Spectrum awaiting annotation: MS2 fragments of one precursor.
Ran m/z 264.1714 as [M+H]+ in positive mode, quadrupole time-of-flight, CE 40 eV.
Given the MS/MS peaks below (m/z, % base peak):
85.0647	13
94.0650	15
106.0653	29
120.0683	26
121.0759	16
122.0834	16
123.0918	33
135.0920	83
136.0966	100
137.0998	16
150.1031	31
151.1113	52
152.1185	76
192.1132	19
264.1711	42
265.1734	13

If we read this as [M+H]+, the neutral should be 264.1714 - 1.0073 = 263.1641 Da.
The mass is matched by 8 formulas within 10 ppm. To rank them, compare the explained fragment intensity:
C14H21N3O2 +2.8 ppm, 76%
C7H18FN9O +8.7 ppm, 68%
C12H26NO3P -3.4 ppm, 44%
C11H22FN3O3 -1.5 ppm, 21%
C7H21N9S +0.2 ppm, 17%
Top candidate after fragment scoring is C14H21N3O2 at +2.8 ppm with RDBE 6.
Annotated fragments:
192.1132 C10H14N3O+, loss of C4H8O
152.1185 C8H14N3+, loss of C6H8O2
150.1031 C8H12N3+, loss of C6H10O2
135.0920 C8H11N2+, loss of C6H11NO2
123.0918 C7H11N2+, loss of C7H11NO2
122.0834 C7H10N2+, loss of C7H12NO2
121.0759 C7H9N2+, loss of C7H13NO2
120.0683 C7H8N2+, loss of C7H14NO2
106.0653 C7H8N+, loss of C7H14N2O2
Interpreted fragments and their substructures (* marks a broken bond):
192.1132 *C(*)C(=O)NCc1ccnc(N(C)C)c1
152.1185 *NCc1ccnc(N(C)C)c1
150.1031 *NCc1ccnc(N(C)C)c1
135.0920 *Cc1ccnc(N(C)C)c1
Match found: C14H21N3O2 / CN(C)c1cc(CNC(=O)C2CCOCC2)ccn1
